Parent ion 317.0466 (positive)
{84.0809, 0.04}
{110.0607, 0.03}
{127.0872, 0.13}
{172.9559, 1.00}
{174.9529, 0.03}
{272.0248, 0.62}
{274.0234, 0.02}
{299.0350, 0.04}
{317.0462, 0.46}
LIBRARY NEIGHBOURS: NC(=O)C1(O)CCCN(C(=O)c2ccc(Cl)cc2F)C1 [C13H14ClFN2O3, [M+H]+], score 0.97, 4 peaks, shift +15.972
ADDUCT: [M+H]+
NEUTRAL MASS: 316.0381
CANDIDATE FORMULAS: C13H14Cl2N2O3 (+3.7 ppm), C10H18Cl2N2O3S (-6.9 ppm), C10H18FO4PS2 (+7.9 ppm); 85 CHNOPSFCl formulas within 10 ppm
FORMULA: C13H14Cl2N2O3
NEUTRAL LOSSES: H2O (water) to 299.0350, CH3NO (formamide (or NH3 + CO)) to 272.0248
SMILES: NC(=O)C1(O)CCCN(C(=O)c2ccc(Cl)cc2Cl)C1
NAME: 1-(2,4-dichlorobenzoyl)-3-hydroxypiperidine-3-carboxamide
INSTRUMENT: Bruker timsTOF Pro 2
COLLISION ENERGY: 20 eV
CCS: 165.8
